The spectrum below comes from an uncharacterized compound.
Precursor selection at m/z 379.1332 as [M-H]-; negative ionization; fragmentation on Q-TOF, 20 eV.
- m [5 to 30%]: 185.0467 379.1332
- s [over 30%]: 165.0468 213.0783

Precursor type [M-H]-; M(neutral) = 379.1332 + 1.0073 = 380.1405 Da.
Accurate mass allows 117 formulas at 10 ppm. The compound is C19H17FN6O2 (+2.0 ppm, 14 rings plus double bonds).
Formulas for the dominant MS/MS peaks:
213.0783 C11H9N4O-, loss of C8H7FN2O
185.0467 C9H5N4O-, loss of C10H11FN2O
165.0468 C8H6FN2O-, loss of C11H10N4O
Substructure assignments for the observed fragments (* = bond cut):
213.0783 *c1nnc2n(CC)c(=O)c3ccccc3n12
185.0467 *c1nnc2n(*)c(=O)c3ccccc3n12
165.0468 *CNc1ccc(C(N)=O)c(F)c1
Conclusion: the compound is CCn1c(=O)c2ccccc2n2c(CNc3ccc(C(N)=O)c(F)c3)nnc12, formula C19H17FN6O2.
